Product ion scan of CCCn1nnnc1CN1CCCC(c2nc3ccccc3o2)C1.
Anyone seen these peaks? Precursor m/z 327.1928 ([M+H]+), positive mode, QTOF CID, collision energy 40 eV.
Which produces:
215.1189   100 [C13H15N2O+]
146.0607   65 [C9H8NO+]
172.0767   30 [C11H10NO+]
96.0818   9 [C6H10N+]
186.0920   3 [C12H12NO+]
Collision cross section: 176.3
